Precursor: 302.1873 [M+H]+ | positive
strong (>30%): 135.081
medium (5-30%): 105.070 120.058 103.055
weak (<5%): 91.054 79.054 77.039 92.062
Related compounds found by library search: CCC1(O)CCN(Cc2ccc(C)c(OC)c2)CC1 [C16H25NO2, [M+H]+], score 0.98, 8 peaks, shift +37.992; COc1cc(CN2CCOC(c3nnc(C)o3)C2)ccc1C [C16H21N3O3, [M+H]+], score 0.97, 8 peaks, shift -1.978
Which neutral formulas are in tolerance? C14H24FN3O3 (-0.5 ppm), C10H23N9S (+1.0 ppm), C17H23N3O2 (+3.3 ppm), C14H27ClF3N (+5.4 ppm); 16 CHNOPSFCl formulas within 10 ppm
Best-fit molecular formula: C17H23N3O2
Label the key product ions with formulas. 135.081 C9H11O+, 120.058 C6H6N3+, 105.070 C8H9+
Groups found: methoxy, benzene ring
Best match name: 5-(cyclopentylmethyl)-N-[(3-methoxy-4-methylphenyl)methyl]-1,3,4-oxadiazol-2-amine
Enter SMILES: COc1cc(CNc2nnc(CC3CCCC3)o2)ccc1C
Instrument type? Bruker timsTOF Pro 2
Which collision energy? 40 eV
